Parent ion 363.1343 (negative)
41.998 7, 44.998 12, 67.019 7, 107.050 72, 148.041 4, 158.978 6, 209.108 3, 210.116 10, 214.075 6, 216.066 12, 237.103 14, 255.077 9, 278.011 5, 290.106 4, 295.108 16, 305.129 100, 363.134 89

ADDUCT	[M-H]-
FORMULA	C21H20N2O4
PRECURSOR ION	C21H19N2O4-
FRAGMENTS	305.129 C19H17N2O2-; 295.108 C17H15N2O3-; 255.077 C14H11N2O3-; 237.103 C15H13N2O-; 210.116 C14H14N2-; 107.050 C7H7O-; 67.019 C4H3O-; 41.998 CNO-
DIAGNOSTIC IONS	41.998 = cyanate
GROUPS	amide; benzene ring; furan
SMILES	Cc1ccc(OCC(=O)Nc2ccc(NC(=O)c3ccco3)c(C)c2)cc1
INSTRUMENT	Orbitrap ID-X, MSn scans merged into one pseudo-MS2
COLLISION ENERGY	stepped or merged NCE 20/30/40/60
